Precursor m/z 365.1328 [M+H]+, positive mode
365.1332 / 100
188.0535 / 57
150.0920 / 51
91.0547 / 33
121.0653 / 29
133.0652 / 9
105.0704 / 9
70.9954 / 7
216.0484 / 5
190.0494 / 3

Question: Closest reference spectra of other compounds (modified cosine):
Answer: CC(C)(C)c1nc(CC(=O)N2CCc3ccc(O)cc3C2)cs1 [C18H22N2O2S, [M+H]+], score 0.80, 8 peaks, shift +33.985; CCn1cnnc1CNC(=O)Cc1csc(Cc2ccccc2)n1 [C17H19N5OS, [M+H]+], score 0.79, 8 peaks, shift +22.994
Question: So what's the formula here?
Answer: C21H20N2O2S
Question: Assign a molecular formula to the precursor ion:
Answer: C21H21N2O2S+
Question: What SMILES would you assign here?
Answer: O=C(Cc1csc(Cc2ccccc2)n1)N1CCc2ccc(O)cc2C1
Question: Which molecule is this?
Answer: 2-(2-benzyl-1,3-thiazol-4-yl)-1-(7-hydroxy-1,2,3,4-tetrahydroisoquinolin-2-yl)ethan-1-one
Question: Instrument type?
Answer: Bruker timsTOF Pro 2
Question: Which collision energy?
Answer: 20/40/60 eV combined
Question: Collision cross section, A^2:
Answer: 193.2
